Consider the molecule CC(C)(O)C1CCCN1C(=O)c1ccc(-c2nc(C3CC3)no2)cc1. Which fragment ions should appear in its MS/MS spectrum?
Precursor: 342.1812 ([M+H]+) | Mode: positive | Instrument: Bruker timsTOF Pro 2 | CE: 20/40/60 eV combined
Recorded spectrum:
large [over 30%]: m/z 324.1708 [C19H22N3O2+] / 213.0669 [C12H9N2O2+] / 104.0264
medium [5 to 30%]: m/z 132.0217
small [up to 5%]: m/z 140.0503 [C10H6N+] / 103.0185 [C7H3O+] / 76.0313 [C6H4+]
Ion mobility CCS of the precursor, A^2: 189.9
